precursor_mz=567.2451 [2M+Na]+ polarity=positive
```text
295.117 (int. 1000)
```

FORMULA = C14H16N4O2
INSTRUMENT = Bruker timsTOF Pro 2
COLLISION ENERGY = stepped 20/40/60 eV
CCS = 227.7
